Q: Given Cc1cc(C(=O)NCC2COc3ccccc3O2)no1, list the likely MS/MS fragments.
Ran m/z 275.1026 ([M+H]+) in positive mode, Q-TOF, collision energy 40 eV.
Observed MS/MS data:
77.038 451 C6H5+
91.054 408 C7H7+
93.070 160 C7H9+
103.054 452 C8H7+
107.049 142 C7H7O+
110.024 999 C5H4NO2+
121.029 425 C7H5O2+
121.066 232 C8H9O+
CCS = 157.9
